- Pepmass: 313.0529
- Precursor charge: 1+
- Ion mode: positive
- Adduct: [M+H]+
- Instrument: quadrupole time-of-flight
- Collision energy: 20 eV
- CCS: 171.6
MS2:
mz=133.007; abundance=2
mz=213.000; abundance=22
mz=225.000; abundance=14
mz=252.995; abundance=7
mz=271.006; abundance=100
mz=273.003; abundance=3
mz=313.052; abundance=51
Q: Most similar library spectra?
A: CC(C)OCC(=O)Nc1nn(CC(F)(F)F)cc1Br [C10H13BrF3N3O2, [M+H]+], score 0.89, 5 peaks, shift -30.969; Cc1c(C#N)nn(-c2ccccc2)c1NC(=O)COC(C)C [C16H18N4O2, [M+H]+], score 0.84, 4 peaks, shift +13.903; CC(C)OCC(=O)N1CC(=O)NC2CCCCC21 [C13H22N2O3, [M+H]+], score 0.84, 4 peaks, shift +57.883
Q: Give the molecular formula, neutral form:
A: C12H13ClN4O2S
Q: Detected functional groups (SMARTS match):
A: amide, pyridine, aryl chloride
Q: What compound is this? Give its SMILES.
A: CC(C)OCC(=O)Nc1nc(-c2ncccc2Cl)ns1
Q: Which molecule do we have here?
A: N-[3-(3-chloropyridin-2-yl)-1,2,4-thiadiazol-5-yl]-2-(propan-2-yloxy)acetamide
